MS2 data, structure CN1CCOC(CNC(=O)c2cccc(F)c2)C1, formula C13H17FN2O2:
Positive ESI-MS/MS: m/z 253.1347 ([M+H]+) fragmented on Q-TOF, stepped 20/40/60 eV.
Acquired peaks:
70.0661[4] = C4H8N+; 74.0159[9]; 75.0236[18]; 86.0971[9] = C5H12N+; 88.0765[3] = C4H10NO+; 95.0298[100] = C6H4F+; 96.0816[3] = C6H10N+; 100.0764[7] = C5H10NO+; 109.0455[3] = C7H6F+; 112.0763[4] = C6H10NO+; 114.0919[96] = C6H12NO+; 123.0250[99] = C7H4FO+; 136.0563[8] = C8H7FN+; 235.1248[2] = C13H16FN2O+; 253.1353[94] = C13H18FN2O2+
Ion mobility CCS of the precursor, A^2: 164.2
